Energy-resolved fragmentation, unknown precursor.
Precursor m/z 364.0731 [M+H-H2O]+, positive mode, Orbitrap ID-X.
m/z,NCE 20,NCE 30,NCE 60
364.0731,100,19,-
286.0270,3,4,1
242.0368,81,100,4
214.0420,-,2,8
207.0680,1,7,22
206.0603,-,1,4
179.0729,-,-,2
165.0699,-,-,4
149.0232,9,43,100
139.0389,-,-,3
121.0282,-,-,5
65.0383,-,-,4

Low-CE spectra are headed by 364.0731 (C21H15ClNO3+); high-CE spectra are headed by 149.0232 (C8H5O3+).
Which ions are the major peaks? 242.0368 C14H9ClNO+, 207.0680 C14H9NO+, 149.0232 C8H5O3+. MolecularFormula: C21H16ClNO4. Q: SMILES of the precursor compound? N(C(=O)c1ccc2c(c1)OCO2)c1ccc(Cl)cc1C(O)c1ccccc1. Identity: N-{4-chloro-2-[hydroxy(phenyl)methyl]phenyl}-1,3-benzodioxole-5-carboxamide.
